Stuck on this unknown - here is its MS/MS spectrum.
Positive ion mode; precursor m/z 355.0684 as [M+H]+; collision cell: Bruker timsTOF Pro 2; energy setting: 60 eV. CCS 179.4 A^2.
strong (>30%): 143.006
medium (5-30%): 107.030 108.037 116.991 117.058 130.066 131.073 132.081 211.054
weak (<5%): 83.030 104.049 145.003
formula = C16H16ClFN2O2S
groups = aniline nitrogen; sulfonamide; benzene ring; aryl fluoride; aryl chloride
smiles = NS(=O)(=O)c1ccc2c(c1)N(Cc1ccc(Cl)c(F)c1)CCC2
